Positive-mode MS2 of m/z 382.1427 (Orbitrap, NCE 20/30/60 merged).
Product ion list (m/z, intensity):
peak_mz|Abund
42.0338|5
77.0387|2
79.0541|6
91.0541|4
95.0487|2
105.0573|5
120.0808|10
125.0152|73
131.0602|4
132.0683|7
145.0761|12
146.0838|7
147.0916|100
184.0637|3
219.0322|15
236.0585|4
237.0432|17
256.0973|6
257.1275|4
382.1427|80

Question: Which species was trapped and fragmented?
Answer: [M+H]+
Question: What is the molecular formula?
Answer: C20H20ClN5O
Question: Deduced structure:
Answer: CN(C)c1ccc(C=NNC(=O)c2ccn(Cc3ccc(Cl)cc3)n2)cc1
